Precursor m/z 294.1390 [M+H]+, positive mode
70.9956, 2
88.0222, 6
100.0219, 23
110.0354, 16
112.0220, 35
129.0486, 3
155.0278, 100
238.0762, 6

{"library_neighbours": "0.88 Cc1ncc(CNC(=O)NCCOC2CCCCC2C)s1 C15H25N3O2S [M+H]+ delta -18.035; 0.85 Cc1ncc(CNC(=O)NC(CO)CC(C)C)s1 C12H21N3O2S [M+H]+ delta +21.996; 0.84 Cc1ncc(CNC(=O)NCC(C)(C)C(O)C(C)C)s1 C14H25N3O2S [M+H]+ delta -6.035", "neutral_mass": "293.1310", "formula": "C13H19N5OS", "fragments": "155.0278 C6H7N2OS+; 112.0220 C5H6NS+; 100.0219 C4H6NS+", "groups": "urea, pyrazole, thiazole", "smiles": "Cc1ncc(CNC(=O)Nc2cnn(C(C)(C)C)c2)s1", "name": "1-(1-tert-butyl-1H-pyrazol-4-yl)-3-[(2-methyl-1,3-thiazol-5-yl)methyl]urea", "instrument": "Bruker timsTOF Pro 2", "collision_energy": "40 eV", "ccs": "179.8"}
